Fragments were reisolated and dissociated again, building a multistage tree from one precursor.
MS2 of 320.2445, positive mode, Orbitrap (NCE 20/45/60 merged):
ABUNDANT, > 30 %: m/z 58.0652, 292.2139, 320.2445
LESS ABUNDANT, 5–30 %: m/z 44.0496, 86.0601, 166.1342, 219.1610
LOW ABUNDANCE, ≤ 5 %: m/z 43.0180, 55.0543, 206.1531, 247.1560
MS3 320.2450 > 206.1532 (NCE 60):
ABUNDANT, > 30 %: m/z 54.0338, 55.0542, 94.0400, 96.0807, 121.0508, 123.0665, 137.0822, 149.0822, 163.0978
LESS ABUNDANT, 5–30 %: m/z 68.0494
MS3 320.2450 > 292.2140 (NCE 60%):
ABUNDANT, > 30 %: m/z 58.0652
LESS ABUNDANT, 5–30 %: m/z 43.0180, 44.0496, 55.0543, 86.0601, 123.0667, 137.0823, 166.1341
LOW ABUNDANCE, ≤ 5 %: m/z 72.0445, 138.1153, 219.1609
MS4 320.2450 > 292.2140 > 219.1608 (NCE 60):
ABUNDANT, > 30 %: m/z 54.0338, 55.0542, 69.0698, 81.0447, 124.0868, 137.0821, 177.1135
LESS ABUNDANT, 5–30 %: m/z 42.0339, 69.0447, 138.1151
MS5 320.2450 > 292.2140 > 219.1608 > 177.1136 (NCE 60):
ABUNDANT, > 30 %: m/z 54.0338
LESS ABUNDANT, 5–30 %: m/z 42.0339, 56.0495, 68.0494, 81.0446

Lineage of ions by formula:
C17H30N5O+ -(C2H4)-> C15H26N5O+ -(C3H7NO)-> C12H19N4+ -(C3H6)-> C9H13N4+
ADDUCT	[M+H]+
FORMULA	C17H29N5O
SMILES	CC1CC(C)CN(c2nnc(C3CCC3)n2CC(=O)N(C)C)C1
